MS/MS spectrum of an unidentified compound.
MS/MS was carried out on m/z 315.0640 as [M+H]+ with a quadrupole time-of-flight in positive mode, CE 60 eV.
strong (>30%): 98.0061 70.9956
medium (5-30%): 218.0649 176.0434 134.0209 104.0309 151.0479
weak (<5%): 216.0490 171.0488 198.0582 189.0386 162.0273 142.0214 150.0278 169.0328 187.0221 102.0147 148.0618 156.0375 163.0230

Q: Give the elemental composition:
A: C11H9F3N6S
Q: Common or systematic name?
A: N-methyl-N-[(1,3-thiazol-4-yl)methyl]-5-(trifluoromethyl)-[1,2,4]triazolo[1,5-a]pyrimidin-7-amine
Q: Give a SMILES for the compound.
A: CN(Cc1cscn1)c1cc(C(F)(F)F)nc2ncnn12
